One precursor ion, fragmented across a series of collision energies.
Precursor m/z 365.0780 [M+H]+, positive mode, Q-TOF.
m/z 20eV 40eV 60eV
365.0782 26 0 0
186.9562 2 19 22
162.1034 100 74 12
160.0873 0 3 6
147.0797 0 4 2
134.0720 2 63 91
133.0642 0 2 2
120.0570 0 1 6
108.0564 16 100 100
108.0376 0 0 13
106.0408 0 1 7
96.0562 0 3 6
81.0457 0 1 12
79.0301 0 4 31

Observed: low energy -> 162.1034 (C9H12N3+) base peak; high energy -> 108.0564 (C5H6N3+) base peak.
1. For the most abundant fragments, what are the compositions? 186.9562 C7H5BrF+, 162.1034 C9H12N3+, 134.0720 C7H8N3+, 108.0564 C5H6N3+, 108.0376 C7H5F+, 81.0457 C4H5N2+, 79.0301 C4H3N2+
2. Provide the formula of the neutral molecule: C16H18BrFN4
3. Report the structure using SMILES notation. Fc1cc(Br)ccc1CNC1CCN(c2ncccn2)CC1
